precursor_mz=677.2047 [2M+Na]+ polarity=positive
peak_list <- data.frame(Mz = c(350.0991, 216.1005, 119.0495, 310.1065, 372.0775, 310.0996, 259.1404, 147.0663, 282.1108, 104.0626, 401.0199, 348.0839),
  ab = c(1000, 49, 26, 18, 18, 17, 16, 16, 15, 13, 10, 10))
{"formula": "C16H16F3NO3", "groups": "carboxylic acid; amide; benzene ring; piperidine; aryl fluoride", "smiles": "O=C(O)C1CC2CCC1N(C(=O)c1ccc(C(F)F)cc1F)C2", "instrument": "Bruker timsTOF Pro 2", "collision_energy": "60 eV", "ccs": "248.1"}
